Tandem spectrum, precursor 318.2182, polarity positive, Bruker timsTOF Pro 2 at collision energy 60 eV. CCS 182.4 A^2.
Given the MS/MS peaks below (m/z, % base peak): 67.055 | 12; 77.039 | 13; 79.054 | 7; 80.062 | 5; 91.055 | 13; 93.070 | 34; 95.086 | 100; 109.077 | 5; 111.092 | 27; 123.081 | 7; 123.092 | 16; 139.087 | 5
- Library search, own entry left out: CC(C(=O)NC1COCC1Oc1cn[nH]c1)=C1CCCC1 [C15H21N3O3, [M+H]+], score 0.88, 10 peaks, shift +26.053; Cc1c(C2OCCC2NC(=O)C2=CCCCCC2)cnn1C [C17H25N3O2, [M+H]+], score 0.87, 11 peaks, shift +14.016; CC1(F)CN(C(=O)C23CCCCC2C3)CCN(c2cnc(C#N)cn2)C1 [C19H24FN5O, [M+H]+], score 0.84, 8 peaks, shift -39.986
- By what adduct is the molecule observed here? [M+H]+
- Which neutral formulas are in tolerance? C18H27N3O2 (+1.9 ppm), C16H32NO3P (-3.3 ppm), C11H24FN9O (+6.7 ppm), C15H31N3O2S (-8.7 ppm), C16H26F3N3 (+9.6 ppm); 12 CHNOPSFCl formulas within 10 ppm
- State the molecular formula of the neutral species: C18H27N3O2
- Enter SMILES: Cc1nn(C)c(C)c1C1OCCC1NC(=O)C1=CCCCCC1
